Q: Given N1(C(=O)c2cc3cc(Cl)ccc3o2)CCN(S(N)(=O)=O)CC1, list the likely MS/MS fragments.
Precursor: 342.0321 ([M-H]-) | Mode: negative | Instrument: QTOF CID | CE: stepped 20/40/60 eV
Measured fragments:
77.9660:27 115.0178:2 150.9956:61 220.0170:4 263.0600:31 342.0327:100
CCS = 183.6
